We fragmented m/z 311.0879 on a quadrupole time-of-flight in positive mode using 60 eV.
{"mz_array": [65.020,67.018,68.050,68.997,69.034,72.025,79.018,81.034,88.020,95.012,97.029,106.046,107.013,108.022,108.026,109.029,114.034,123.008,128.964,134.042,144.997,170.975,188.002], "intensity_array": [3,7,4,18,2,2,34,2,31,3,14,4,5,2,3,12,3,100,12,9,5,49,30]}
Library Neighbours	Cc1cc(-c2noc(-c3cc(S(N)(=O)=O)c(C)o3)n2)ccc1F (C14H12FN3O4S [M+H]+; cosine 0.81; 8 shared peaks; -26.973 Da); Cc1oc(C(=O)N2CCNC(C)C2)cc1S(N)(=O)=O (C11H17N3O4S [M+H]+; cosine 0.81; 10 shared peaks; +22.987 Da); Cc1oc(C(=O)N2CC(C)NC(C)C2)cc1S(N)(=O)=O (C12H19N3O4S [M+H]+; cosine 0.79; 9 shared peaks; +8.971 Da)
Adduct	[M+H]+
Candidate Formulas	C11H16F2N2O4S (+2.4 ppm), C12H19ClO7 (-4.2 ppm), C10H14N8S2 (+7.5 ppm); 67 CHNOPSFCl formulas within 10 ppm
Formula	C11H16F2N2O4S
Fragments	188.002 C6H6NO4S+; 170.975 C6H3O4S+; 128.964 C4HO3S+; 88.020 C3H3FNO+; 79.018 C5H3O+
Groups	amide; sulfonamide; furan
Smiles	CCCN(CC(F)F)C(=O)c1cc(S(N)(=O)=O)c(C)o1
